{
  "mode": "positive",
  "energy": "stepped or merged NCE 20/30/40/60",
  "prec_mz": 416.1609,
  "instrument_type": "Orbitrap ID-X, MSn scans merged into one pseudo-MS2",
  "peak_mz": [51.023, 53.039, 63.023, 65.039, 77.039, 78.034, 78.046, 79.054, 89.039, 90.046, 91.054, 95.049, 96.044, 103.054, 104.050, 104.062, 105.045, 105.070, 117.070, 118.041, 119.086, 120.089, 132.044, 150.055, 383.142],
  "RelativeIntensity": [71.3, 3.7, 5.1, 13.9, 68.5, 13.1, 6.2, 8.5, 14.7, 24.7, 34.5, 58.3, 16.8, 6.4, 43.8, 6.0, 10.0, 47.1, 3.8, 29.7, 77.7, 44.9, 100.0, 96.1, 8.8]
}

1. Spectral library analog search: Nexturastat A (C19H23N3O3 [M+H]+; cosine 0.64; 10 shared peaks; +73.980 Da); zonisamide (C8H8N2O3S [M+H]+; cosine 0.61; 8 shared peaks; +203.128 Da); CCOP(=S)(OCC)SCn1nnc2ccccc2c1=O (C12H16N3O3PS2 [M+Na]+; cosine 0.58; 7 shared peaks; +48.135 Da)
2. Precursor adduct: [M+H]+
3. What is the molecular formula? C24H21N3O4
4. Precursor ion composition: C24H22N3O4+
5. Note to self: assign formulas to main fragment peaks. 150.055 C8H8NO2+, 132.044 C8H6NO+, 77.039 C6H5+
6. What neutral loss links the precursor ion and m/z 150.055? C16H14N2O2
7. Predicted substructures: amide; benzene ring; pyrimidine
8. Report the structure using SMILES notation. O=C(NO)c1ccc(Cn2c(=O)n(CCc3ccccc3)c(=O)c3ccccc32)cc1
